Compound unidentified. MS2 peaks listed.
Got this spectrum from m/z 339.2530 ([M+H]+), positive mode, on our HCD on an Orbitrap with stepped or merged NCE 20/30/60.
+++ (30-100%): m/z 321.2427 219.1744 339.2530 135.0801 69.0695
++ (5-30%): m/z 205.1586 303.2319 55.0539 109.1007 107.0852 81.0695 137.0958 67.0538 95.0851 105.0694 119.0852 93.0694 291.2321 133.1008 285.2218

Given [M+H]+, one obtains M = 339.2530 - 1.0073 = 338.2457 Da.
5 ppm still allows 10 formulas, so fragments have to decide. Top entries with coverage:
C20H34O4 0.0 ppm, 93%
C13H34N6O2S -2.0 ppm, 38%
C21H30N4 -3.9 ppm, 43%
C21H35FS +4.1 ppm, 43%
Discriminating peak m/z 321.2427: C20H34O4 explains as C20H33O3+; C21H30N4 has no candidate.
Best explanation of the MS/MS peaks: C20H34O4 (0.0 ppm, RDBE 4).
Identify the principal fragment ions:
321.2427 C20H33O3+, loss of water (H2O)
303.2319 C20H31O2+, loss of two waters (H4O2)
219.1744 C15H23O+, loss of C5H12O3
205.1586 C14H21O+, loss of C6H14O3
135.0801 C9H11O+, loss of C11H24O3
109.1007 C8H13+, loss of C12H22O4
107.0852 C8H11+, loss of C12H24O4
69.0695 C5H9+, loss of C15H26O4; prenyl cation
55.0539 C4H7+, loss of C16H28O4
Substructures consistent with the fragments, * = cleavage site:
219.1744 *CC1C(C)=CC(=O)C2C(C)(C)CCCC12C
205.1586 *C1C(C)=CC(=O)C2C(C)(C)CCCC12C
69.0695 *CCC(*)(C)C
55.0539 *CC(*)(C)C
Conclusion: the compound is CC1=CC(=O)C2C(C)(C)CCCC2(C)C1CCC(C)(O)C(O)CO, formula C20H34O4.
